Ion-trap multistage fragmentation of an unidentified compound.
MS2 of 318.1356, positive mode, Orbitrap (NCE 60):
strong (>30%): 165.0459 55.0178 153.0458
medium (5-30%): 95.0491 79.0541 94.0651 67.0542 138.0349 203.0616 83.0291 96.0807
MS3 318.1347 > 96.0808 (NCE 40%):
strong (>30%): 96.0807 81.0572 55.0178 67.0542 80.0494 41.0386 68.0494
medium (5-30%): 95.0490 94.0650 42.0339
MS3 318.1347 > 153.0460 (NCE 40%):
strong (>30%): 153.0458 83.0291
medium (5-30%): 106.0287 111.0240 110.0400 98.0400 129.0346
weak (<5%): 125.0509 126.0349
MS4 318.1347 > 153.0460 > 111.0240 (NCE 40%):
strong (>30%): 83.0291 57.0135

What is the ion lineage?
C15H17FN5O2+ -(C9H7FN4O2)-> C6H10N+
C15H17FN5O2+ -(C8H11N3O)-> C7H6FN2O+ -(CH2N2)-> C6H4FO+
1. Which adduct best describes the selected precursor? [M+H]+
2. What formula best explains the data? C15H16FN5O2
3. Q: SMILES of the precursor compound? OC1(Cn2ccnn2)CCN(c2nc3c(F)cccc3o2)CC1
